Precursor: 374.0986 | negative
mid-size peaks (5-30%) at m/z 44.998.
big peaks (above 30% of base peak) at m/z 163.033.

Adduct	[M+HCOO]-
Candidate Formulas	C14H17F2N3O2S (-1.7 ppm), C17H16FN3OS (+1.8 ppm), C16H18ClF2NO2 (+3.0 ppm), C9H21ClN5O4P (-4.8 ppm), C9H20N3O8P (+4.8 ppm); 26 CHNOPSFCl formulas within 5 ppm
Formula	C17H16FN3OS
Smiles	Cc1cc(C)c(C#N)c(SCCC(=O)Nc2ccc(F)cc2)n1
Instrument	Orbitrap ID-X
Collision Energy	NCE 20
